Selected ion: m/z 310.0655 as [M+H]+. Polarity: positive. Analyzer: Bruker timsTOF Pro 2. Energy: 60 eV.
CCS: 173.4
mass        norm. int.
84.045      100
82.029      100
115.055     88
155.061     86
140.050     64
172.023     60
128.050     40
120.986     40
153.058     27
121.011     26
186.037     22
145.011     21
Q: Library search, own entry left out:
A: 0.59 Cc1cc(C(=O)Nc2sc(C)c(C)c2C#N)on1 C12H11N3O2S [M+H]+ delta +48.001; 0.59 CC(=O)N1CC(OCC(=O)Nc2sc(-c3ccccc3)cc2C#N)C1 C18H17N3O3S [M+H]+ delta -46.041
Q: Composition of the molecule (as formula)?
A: C16H11N3O2S
Q: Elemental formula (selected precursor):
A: C16H12N3O2S+
Q: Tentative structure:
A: Cc1cc(C(=O)Nc2sc(-c3ccccc3)cc2C#N)on1
Q: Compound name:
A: N-(3-cyano-5-phenylthiophen-2-yl)-3-methyl-1,2-oxazole-5-carboxamide
